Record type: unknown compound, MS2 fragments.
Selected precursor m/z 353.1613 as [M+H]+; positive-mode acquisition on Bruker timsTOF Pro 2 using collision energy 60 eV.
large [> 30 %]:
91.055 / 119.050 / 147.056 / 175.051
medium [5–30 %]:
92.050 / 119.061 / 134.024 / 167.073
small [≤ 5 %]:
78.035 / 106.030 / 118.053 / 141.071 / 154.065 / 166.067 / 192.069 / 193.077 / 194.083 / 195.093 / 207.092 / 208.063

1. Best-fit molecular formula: C19H20N4O3
2. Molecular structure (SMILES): CCNC(=O)c1cccc(CNC(=O)c2cn(C)nc2-c2ccoc2)c1
